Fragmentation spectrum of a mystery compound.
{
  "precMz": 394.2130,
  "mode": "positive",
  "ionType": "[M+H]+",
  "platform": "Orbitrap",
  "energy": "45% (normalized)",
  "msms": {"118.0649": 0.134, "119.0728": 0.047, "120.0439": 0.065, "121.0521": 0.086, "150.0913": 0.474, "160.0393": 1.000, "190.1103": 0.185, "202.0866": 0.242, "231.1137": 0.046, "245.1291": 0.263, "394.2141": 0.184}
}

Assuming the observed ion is [M+H]+, M is 394.2130 - 1.0073 = 393.2057 Da.
For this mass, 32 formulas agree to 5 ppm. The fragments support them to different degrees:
C16H27N9OS -0.5 ppm, 100%
C23H27N3O3 +1.2 ppm, 100%
C20H28FN3O4 -1.7 ppm, 100%
C18H28ClN7O +3.4 ppm, 100%
C17H28N7O2P +3.8 ppm, 100%
Coverage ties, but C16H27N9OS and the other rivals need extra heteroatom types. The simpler C23H27N3O3 is right (+1.2 ppm; RDBE 12).
Proposed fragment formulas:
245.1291 C14H17N2O2+, loss of C9H11NO
202.0866 C12H12NO2+, loss of C11H16N2O
190.1103 C11H14N2O+, loss of C12H14NO2
160.0393 C9H6NO2+, loss of C14H22N2O
150.0913 C9H12NO+, loss of C14H16N2O2
121.0521 C7H7NO+, loss of C16H21N2O2
120.0439 C7H6NO+, loss of C16H22N2O2
119.0728 C8H9N+, loss of C15H19N2O3
118.0649 C8H8N+, loss of C15H20N2O3
Suggested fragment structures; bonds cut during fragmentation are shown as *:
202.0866 *CCCCN1C(=O)c2ccccc2C1=O
190.1103 *N1CCN(c2ccccc2OC)CC1
160.0393 *CN1C(=O)c2ccccc2C1=O
121.0521 *N(*)c1ccccc1OC
Compound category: Organoheterocyclic compounds > Diazinanes > Piperazines
The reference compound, COc1ccccc1N1CCN(CCCCN2C(=O)c3ccccc3C2=O)CC1, has the formula C23H27N3O3.
